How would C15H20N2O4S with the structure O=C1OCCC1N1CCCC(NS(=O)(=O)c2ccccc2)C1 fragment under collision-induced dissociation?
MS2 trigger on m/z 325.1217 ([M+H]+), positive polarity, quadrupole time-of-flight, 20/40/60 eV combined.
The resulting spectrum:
+++ (>30%): m/z 168.1025; 325.1220; 140.0711; 114.0553
++ (5-30%): m/z 83.0729; 297.1271; 82.0653; 94.0651; 68.0496
+ (<5%): m/z 86.0600; 112.0764; 267.1169; 77.0388; 111.0262; 110.0968
Collision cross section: 171.2
